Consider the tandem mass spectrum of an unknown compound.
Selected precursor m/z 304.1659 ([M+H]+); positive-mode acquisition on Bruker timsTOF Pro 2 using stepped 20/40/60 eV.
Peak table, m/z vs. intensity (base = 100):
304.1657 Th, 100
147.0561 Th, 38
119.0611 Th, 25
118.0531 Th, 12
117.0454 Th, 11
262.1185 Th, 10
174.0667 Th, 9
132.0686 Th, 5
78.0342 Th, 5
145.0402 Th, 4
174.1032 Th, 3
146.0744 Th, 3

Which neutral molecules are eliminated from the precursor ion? C3H6 (propene) to 262.1185
Neutral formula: C16H21N3O3
2D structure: CC(C)OCC1CN(C(=O)c2ccc3nccn3c2)CCO1
